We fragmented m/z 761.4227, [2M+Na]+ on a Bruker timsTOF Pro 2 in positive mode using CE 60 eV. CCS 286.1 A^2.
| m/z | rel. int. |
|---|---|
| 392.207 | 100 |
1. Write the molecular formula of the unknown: C20H27N5O2
2. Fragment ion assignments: 392.207 C20H27N5NaO2+
